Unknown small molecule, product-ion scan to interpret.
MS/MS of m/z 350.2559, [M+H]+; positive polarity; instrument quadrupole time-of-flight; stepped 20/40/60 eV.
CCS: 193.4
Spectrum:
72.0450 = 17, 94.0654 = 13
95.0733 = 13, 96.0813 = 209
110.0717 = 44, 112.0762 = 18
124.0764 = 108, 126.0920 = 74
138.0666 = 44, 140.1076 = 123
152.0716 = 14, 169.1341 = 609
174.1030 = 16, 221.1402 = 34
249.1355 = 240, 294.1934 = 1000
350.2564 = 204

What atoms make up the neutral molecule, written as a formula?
C18H31N5O2
Structure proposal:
Cc1cc(NC(=O)CN2CCC(C(=O)N(C)C)CC2)n(C(C)(C)C)n1
Any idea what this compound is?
1-{[(1-tert-butyl-3-methyl-1H-pyrazol-5-yl)carbamoyl]methyl}-N,N-dimethylpiperidine-4-carboxamide
